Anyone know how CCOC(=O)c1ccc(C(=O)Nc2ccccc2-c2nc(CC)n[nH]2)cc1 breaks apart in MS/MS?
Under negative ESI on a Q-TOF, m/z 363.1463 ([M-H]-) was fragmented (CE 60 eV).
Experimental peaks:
30-100%: 76.031 [C6H4-] 120.021 156.033 157.077 [C10H9N2-] 213.078 [C11H9N4O-] 218.072
5-30%: 115.029 198.054
